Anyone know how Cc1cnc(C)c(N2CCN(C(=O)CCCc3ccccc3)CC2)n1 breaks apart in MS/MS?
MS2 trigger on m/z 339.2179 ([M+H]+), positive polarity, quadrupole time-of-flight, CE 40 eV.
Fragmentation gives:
#mass/charge;abundance
150.103;1000
193.145;414
91.055;339
109.077;206
147.081;177
129.070;175
216.139;116
124.088;49
123.092;45
107.061;40
191.129;35
176.118;31
85.076;30
136.087;29
339.218;25
117.070;25
Ion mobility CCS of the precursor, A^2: 174.5
